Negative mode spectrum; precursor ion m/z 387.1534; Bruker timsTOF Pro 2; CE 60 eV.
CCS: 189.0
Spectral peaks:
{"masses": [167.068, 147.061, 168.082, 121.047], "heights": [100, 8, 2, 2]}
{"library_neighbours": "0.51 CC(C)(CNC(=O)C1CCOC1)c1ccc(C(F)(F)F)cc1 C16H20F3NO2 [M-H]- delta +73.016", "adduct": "[M+HCOO]-", "neutral_mass": "342.1555", "candidate_formulas": "C17H21F3N2O2 (-0.9 ppm), C12H22ClF3N6 (+1.6 ppm), C17H24F2N2OS (-7.4 ppm); 51 CHNOPSFCl formulas within 10 ppm", "formula": "C17H21F3N2O2", "precursor_ion": "C18H22F3N2O4-", "fragments": "167.068 C10H9F2-, 147.061 C10H8F-", "smiles": "C(C)(C)(CNC(=O)C1CCNC(=O)C1)c1ccc(C(F)(F)F)cc1"}
